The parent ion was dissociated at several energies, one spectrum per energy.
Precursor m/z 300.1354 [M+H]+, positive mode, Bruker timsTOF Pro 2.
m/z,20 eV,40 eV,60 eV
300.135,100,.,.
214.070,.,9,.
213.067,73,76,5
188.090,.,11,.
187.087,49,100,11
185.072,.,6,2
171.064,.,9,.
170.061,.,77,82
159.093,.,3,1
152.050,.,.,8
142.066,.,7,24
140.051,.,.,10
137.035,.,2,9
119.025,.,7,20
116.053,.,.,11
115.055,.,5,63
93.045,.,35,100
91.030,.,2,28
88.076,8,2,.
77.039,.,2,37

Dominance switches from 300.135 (C16H18N3O3+) to 93.045 (C5H5N2+) across the collision energy range.
1. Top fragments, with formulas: 213.067 C12H9N2O2+, 187.087 C11H11N2O+, 170.061 C11H8NO+, 142.066 C10H8N+, 140.051 C10H6N+, 119.025 C6H3N2O+, 93.045 C5H5N2+, 91.030 C5H3N2+
2. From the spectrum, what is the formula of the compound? C16H17N3O3
3. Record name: 1-(6-phenoxypyridin-2-yl)-3-[(1s,3s)-3-hydroxycyclobutyl]urea
4. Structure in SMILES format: O=C(Nc1cccc(Oc2ccccc2)n1)NC1CC(O)C1
